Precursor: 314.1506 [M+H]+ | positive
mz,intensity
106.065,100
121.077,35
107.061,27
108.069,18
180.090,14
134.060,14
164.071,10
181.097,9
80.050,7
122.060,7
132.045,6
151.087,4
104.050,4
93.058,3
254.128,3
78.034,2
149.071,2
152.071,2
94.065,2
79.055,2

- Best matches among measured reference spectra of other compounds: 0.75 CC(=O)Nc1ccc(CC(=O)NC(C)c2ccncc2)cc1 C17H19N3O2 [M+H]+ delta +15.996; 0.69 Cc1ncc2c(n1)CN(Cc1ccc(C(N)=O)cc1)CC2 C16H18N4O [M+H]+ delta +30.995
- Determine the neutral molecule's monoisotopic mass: 313.1426
- Composition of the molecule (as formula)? C17H19N3O3
- State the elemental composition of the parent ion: C17H20N3O3+
- What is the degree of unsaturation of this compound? 10
- Deduced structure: COC(=O)CC(NC(=O)CCc1ccncc1)c1ccncc1
- Which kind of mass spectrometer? Bruker timsTOF Pro 2
- Energy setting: 40 eV
- Collision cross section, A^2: 172.0
